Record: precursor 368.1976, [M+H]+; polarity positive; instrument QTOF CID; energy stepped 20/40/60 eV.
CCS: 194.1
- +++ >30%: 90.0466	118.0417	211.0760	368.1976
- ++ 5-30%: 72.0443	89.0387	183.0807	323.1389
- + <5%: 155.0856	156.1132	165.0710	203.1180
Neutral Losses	C2H7N (dimethylamine or ethylamine) to 323.1389
Formula	C21H25N3O3
Smiles	CN(C)C(=O)N1CCN(C(=O)c2ccc(COc3ccccc3)cc2)CC1
